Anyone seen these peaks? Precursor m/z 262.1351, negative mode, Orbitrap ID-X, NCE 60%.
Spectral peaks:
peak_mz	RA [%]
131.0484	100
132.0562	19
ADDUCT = [M-H]-
CANDIDATE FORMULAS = C17H17N3 (+0.5 ppm), C9H18F5N3 (+1.1 ppm), C7H15F2N9 (+2.0 ppm), C14H18FN3O (-3.9 ppm); 5 CHNOPSFCl formulas within 5 ppm
FORMULA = C17H17N3
FRAGMENTS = 132.0562 C7H6N3-, 131.0484 C7H5N3-
GROUPS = benzene ring, imidazole
SMILES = c1ccc2c(c1)CCCC2Nc1nc2ccccc2[nH]1
